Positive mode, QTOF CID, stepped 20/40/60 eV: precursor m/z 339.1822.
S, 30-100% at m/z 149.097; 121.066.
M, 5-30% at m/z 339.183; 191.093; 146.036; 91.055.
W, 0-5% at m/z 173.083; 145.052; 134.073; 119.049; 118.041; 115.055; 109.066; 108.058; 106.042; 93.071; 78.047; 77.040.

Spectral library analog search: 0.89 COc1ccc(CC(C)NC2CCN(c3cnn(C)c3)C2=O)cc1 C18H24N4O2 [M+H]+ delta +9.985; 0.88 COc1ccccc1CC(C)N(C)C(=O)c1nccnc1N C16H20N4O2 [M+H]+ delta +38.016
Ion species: [M+H]+
Neutral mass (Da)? 338.1743
So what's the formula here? C19H22N4O2
Major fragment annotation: 191.093 C9H11N4O+; 149.097 C10H13O+; 146.036 C7H4N3O+; 121.066 C8H9O+; 91.055 C7H7+
Structure, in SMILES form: CCN(C(=O)c1cn2cccnc2n1)C(C)Cc1ccc(OC)cc1
